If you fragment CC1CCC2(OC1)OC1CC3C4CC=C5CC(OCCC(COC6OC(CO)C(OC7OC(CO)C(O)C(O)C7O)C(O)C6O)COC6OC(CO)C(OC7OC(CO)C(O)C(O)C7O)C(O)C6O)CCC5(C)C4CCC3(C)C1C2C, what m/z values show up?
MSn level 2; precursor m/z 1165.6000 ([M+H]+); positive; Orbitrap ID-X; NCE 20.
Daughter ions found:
121.0859:999[C5H13O3+] 283.2435:403 397.3123:972[C27H41O2+]
